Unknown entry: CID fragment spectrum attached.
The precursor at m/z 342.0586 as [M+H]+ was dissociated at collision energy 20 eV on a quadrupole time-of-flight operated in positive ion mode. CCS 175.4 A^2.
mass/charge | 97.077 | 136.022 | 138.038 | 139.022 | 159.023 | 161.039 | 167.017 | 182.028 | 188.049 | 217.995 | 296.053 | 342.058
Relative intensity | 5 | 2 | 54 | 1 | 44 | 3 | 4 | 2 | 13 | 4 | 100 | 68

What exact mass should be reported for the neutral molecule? 341.0504. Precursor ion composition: C13H16N3O4S2+. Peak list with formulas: 296.053 C12H14N3O2S2+, 217.995 C7H8NO3S2+, 188.049 C6H10N3O2S+, 167.017 C8H7O2S+, 138.038 C7H8NS+, 97.077 C5H9N2+. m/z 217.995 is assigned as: C7H8NO3S2+. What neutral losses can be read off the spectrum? CH2O2 (formic acid (or H2O + CO)) to 296.053. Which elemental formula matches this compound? C13H15N3O4S2. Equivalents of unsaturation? 8. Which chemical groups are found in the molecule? carboxylic acid; sulfonamide; thiophene; pyrazole. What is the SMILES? Cc1c(S(=O)(=O)N2CCc3sccc3C2C(=O)O)cnn1C.
